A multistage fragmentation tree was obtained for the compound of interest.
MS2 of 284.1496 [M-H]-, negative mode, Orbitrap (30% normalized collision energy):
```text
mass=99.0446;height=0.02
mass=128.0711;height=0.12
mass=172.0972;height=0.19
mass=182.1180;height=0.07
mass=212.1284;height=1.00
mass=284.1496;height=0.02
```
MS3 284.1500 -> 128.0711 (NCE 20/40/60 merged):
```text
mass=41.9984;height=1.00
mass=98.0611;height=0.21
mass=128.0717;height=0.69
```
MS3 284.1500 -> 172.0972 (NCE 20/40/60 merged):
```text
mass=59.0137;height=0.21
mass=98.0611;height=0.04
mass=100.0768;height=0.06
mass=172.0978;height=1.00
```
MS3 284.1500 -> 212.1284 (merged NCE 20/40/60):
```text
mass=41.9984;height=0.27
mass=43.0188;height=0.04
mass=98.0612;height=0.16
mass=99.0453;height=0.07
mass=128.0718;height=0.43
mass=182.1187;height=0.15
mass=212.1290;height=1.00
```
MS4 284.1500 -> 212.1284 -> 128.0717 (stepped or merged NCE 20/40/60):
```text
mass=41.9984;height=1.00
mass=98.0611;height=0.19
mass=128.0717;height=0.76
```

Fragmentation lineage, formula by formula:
C14H22NO5- -(C8H12O3)-> C6H10NO2-
C14H22NO5- -(C6H8O2)-> C8H14NO3-
C14H22NO5- -(C3H4O2)-> C11H18NO3- -(C5H8O)-> C6H10NO2-
FORMULA: C14H23NO5
SMILES: C1(C(=O)N(CCC(=O)O)CC2CCCO2)CCCOC1
